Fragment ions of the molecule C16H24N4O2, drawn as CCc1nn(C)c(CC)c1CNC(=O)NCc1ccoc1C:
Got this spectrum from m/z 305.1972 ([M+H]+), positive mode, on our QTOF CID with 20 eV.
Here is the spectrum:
strong (>30%): 139.1239 [C8H15N2+] 151.1238 [C9H15N2+] 305.1978 [C16H25N4O2+]
medium (5-30%): 194.1298 [C10H16N3O+]
